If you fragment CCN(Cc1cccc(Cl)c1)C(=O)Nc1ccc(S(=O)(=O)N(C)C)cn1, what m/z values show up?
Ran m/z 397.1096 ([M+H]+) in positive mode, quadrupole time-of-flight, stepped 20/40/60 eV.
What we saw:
Low abundance, up to 5%: 99.0005 120.0325 121.0401 137.0354 185.0023
Less abundant, 5 to 30%: 89.0391 170.0738 228.0441 326.0725
Abundant, over 30%: 125.0161 397.1103
CCS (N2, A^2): 195.5
